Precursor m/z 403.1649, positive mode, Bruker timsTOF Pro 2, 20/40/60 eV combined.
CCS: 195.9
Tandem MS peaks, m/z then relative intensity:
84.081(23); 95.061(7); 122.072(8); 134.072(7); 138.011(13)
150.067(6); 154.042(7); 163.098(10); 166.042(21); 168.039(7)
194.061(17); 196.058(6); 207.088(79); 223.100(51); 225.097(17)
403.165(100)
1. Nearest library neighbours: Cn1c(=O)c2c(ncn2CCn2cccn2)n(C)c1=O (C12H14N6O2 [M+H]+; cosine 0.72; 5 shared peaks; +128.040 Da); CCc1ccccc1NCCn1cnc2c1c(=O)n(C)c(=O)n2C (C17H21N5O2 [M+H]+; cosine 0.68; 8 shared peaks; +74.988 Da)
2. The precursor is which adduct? [M+H]+
3. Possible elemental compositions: C19H23ClN6O2 (+1.3 ppm), C17H27F4O4P (-1.7 ppm), C17H22N8O2S (-2.5 ppm); 132 CHNOPSFCl formulas within 10 ppm
4. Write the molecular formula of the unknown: C19H23ClN6O2
5. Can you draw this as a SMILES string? Cn1c(=O)c2c(ncn2CCN2CCN(c3ccccc3Cl)CC2)n(C)c1=O
